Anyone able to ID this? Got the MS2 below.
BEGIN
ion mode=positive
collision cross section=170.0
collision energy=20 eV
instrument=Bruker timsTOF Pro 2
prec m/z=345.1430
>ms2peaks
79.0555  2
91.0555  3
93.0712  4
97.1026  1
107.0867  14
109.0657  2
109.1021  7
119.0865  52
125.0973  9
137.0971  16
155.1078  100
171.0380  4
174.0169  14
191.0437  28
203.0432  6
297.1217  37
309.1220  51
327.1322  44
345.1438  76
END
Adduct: [M+H]+
Precursor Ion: C16H20F3N2O3+
Fragments: 327.1322 C16H18F3N2O2+; 309.1220 C16H16F3N2O+; 155.1078 C9H15O2+
Formula: C16H19F3N2O3
Smiles: C1CC2(CO)COC(CNC(=O)c3cccnc3C(F)(F)F)(C1)C2
